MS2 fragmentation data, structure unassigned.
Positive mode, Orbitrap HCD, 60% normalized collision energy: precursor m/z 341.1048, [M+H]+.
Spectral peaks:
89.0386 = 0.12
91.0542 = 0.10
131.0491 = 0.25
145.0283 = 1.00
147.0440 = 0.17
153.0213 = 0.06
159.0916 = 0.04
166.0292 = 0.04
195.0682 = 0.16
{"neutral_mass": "340.0979", "fragments": "195.0682 C10H12ClN2+; 147.0440 C9H7O2+; 145.0283 C9H5O2+", "formula": "C19H17ClN2O2", "groups": "amide; aniline nitrogen; benzene ring; pyrrolidine; furan; aryl chloride", "smiles": "O=C(Nc1cccc(Cl)c1N1CCCC1)c1cc2ccccc2o1"}
